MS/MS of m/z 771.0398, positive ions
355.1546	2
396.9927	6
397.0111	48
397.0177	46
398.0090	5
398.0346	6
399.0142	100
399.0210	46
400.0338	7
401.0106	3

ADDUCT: [2M+Na]+
NEUTRAL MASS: 374.0266
FORMULA: C17H15BrN2O3
INSTRUMENT: Bruker timsTOF Pro 2
COLLISION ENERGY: 40 eV
CCS: 262.1
